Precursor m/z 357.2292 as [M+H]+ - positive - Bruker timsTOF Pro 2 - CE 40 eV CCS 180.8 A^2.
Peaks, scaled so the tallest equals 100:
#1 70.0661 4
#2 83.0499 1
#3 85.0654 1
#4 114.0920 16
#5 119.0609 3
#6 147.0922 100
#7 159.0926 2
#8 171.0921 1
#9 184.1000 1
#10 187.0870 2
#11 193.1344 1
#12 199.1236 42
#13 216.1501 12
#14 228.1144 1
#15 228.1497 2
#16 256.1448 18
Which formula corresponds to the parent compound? C20H28N4O2. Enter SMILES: CCn1c(C2CCCN2C(=O)CNCC2CCCO2)nc2ccccc21.
